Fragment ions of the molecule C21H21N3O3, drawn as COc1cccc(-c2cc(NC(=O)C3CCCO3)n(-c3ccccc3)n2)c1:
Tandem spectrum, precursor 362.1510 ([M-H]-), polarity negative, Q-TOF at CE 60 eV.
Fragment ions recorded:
130.0294 (6), 141.0461 (100, C9H5N2-), 248.0818 (7, C15H10N3O-), 276.0778 (61, C16H10N3O2-), 277.0730 (5), 316.1117 (5, C19H14N3O2-)
Ion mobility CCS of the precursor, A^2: 196.4
